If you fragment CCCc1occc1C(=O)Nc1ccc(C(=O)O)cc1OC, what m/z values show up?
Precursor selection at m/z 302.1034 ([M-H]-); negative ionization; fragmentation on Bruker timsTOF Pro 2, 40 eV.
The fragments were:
m/z: 106.030, h: 4;
m/z: 107.039, h: 42;
m/z: 109.066, h: 3;
m/z: 117.023, h: 2;
m/z: 133.017, h: 23;
m/z: 134.025, h: 13;
m/z: 148.040, h: 2;
m/z: 151.028, h: 50;
m/z: 152.072, h: 20;
m/z: 178.015, h: 7;
m/z: 188.037, h: 2;
m/z: 215.095, h: 3;
m/z: 225.080, h: 5;
m/z: 243.091, h: 100;
m/z: 272.056, h: 7
CCS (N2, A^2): 249.9
